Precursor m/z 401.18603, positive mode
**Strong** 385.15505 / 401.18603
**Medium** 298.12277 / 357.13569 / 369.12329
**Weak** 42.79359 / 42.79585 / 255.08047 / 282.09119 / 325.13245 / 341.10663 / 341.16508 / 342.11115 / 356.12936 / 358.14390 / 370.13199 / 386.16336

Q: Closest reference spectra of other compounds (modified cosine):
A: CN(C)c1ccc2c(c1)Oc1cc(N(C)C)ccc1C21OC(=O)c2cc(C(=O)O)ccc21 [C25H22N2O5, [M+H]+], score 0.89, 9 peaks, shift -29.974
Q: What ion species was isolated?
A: [M]+
Q: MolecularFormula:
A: C25H25N2O3+
Q: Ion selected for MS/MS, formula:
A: C25H25N2O3+
Q: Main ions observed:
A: 385.15505 C24H21N2O3+, 357.13569 C23H19NO3+, 298.12277 C21H16NO+
Q: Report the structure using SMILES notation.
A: COC(=O)c1ccccc1-c1c2ccc(=[N+](C)C)cc-2oc2cc(N(C)C)ccc12
Q: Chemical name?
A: TMRM
Q: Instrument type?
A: Orbitrap ID-X
Q: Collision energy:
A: merged NCE 20/60/75
